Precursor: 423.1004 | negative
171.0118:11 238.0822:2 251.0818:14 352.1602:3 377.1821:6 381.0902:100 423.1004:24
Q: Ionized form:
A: [M-H]-
Q: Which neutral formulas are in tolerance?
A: C17H26ClF5S2 (-1.9 ppm), C25H17ClN4O (-3.3 ppm), C22H20N2O5S (-3.8 ppm), C13H22FN6O5PS (-4.1 ppm), C25H16N2O5 (+4.1 ppm); 135 CHNOPSFCl formulas within 5 ppm
Q: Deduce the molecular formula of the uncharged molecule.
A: C22H20N2O5S
Q: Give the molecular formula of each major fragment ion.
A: 381.0902 C20H17N2O4S-, 251.0818 C15H11N2O2-, 171.0118 C7H7O3S-
Q: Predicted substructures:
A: amide; methoxy; sulfonamide; benzene ring; pyridine
Q: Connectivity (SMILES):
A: COc1ccc(S(=O)(=O)N(C(C)=O)c2ccccc2C=Cc2cc[n+]([O-])cc2)cc1
Q: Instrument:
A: Orbitrap ID-X
Q: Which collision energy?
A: NCE 15%
